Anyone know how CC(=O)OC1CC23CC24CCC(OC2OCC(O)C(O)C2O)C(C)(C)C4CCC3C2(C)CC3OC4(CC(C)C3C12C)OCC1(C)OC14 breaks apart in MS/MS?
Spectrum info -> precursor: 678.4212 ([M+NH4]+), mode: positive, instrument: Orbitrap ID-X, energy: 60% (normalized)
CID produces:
| m/z | интенсивность | отнесение |
| ---: | ---: | ---: |
| 73.0281 | 999 | C3H5O2+ |
| 119.0852 | 847 | C9H11+ |
| 95.0851 | 770 | C7H11+ |
| 105.0695 | 666 | C8H9+ |
| 107.0851 | 645 | C8H11+ |
| 133.1010 | 578 | C10H13+ |
| 121.1009 | 571 | C9H13+ |
| 93.0695 | 566 | C7H9+ |
| 131.0851 | 566 | C10H11+ |
| 159.1164 | 515 | C12H15+ |
| 145.1008 | 512 | C11H13+ |
| 57.0333 | 508 | C3H5O+ |
| 81.0695 | 491 | C6H9+ |
| 67.0539 | 455 | C5H7+ |
| 91.0539 | 429 | C7H7+ |
| 147.1166 | 416 | C11H15+ |
